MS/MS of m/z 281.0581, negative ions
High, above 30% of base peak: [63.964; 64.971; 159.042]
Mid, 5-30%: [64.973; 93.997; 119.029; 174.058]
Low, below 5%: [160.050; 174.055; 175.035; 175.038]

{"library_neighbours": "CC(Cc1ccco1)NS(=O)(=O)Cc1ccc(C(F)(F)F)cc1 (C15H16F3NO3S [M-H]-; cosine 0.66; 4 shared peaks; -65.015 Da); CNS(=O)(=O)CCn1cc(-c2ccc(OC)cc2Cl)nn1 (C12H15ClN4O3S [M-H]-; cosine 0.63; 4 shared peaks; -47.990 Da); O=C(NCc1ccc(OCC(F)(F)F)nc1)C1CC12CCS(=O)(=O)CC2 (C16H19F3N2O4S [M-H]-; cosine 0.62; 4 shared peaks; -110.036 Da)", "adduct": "[M-H]-", "formula": "C10H13F3N2O2S", "fragments": "159.042 C8H6F3-; 93.997 CH4NO2S-; 64.971 HO2S-; 63.964 O2S-", "groups": "primary amine; sulfonamide; benzene ring; trifluoromethyl", "name": "N-(2-aminoethyl)-4-methyl-3-(trifluoromethyl)benzene-1-sulfonamide", "smiles": "Cc1ccc(S(=O)(=O)NCCN)cc1C(F)(F)F", "instrument": "Bruker timsTOF Pro 2", "collision_energy": "60 eV", "ccs": "157.4"}
